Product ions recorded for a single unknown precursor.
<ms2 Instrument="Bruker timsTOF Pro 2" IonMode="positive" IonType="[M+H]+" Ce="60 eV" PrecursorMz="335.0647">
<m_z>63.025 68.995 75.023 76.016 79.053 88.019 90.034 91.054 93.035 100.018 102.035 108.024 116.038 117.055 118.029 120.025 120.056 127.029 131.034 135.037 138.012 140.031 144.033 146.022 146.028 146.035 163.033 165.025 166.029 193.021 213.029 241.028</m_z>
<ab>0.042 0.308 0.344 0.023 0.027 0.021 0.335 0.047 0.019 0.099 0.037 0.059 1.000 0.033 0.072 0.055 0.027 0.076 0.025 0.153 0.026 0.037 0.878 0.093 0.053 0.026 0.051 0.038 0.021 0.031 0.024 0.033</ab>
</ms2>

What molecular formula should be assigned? C16H9F3N2O3
Candidate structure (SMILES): O=C(Oc1ccccc1)c1ccc(-c2noc(C(F)(F)F)n2)cc1
